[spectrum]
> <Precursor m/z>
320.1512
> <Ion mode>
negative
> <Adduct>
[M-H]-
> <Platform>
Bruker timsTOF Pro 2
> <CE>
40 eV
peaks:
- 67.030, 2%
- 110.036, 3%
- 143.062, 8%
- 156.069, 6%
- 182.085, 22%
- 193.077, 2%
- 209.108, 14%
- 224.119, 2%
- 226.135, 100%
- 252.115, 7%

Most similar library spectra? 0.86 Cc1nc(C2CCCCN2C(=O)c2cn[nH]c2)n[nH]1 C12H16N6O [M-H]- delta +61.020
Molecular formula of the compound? C18H19N5O
Label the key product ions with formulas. 226.135 C14H16N3-, 209.108 C14H13N2-, 182.085 C12H10N2-
Give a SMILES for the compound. n1c(-c2ccccc2)c[nH]c1C1CCCCN1C(=O)c1cn[nH]c1
